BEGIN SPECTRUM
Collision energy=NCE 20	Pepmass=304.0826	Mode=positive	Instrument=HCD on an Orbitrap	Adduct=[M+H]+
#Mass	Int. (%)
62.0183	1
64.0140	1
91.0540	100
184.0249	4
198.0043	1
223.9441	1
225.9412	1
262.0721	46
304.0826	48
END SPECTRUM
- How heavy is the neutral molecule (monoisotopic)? 303.0752
- Elemental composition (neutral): C16H17NOS2
- Which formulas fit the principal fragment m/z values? 262.0721 C14H16NS2+, 184.0249 C8H10NS2+, 91.0540 C7H7+
- For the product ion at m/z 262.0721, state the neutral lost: C2H2O
- Signature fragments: 91.0540 = benzyl/tropylium
- Structure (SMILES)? CSc1cc(C)n(Cc2ccccc2)c(=S)c1C(C)=O
